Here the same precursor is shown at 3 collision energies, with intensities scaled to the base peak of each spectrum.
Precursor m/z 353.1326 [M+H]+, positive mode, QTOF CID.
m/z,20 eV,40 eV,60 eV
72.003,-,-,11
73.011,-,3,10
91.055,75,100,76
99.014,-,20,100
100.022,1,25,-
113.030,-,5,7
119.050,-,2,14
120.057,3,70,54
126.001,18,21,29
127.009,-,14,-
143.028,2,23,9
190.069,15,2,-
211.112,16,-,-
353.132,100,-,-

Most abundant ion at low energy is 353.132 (C20H21N2O2S+); at high energy it is 99.014 (C4H5NS+).
Q: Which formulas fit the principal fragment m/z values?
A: 211.112 C15H15O+, 143.028 C5H7N2OS+, 127.009 C5H5NOS+, 126.001 C5H4NOS+, 120.057 C8H8O+, 119.050 C8H7O+, 100.022 C4H6NS+, 99.014 C4H5NS+
Q: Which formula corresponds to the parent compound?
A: C20H20N2O2S
Q: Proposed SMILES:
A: s1cnc(C)c1C(=O)NCCc1ccc(OCc2ccccc2)cc1
Q: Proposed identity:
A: N-{2-[4-(benzyloxy)phenyl]ethyl}-4-methyl-1,3-thiazole-5-carboxamide
